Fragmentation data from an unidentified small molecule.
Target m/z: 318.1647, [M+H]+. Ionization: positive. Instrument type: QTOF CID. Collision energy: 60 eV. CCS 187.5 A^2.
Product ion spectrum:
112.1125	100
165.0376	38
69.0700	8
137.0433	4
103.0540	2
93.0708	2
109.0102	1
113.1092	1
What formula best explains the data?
C17H23N3OS
SMILES:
CN(Cc1nnc(-c2cc3c(s2)CCCC3)o1)CC1CCC1
